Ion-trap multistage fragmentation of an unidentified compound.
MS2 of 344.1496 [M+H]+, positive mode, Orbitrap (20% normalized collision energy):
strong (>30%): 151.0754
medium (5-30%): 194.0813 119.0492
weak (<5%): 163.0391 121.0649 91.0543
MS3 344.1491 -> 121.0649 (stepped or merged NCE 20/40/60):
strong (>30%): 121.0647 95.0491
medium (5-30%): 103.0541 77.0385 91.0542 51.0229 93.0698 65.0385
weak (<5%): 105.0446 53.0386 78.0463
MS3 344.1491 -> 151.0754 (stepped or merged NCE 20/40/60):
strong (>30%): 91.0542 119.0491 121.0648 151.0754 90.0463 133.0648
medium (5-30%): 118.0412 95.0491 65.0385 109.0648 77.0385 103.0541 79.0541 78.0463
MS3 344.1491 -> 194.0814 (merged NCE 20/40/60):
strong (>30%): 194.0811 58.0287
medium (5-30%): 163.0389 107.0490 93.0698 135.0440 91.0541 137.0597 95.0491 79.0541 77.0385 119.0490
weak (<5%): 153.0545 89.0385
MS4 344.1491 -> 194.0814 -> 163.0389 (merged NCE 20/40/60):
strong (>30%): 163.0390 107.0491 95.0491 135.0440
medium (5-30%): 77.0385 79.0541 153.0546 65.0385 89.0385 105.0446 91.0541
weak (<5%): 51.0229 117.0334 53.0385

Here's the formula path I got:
C19H22NO5+ -(C11H13NO4)-> C8H9O+
C19H22NO5+ -(C10H11NO3)-> C9H11O2+
C19H22NO5+ -(C9H10O2)-> C10H12NO3+ -(CH5N)-> C9H7O3+
Candidate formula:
C19H21NO5
Structure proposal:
COc1ccc(C(CO)N(C)C(=O)c2cc(C(=O)O)ccc2C)cc1
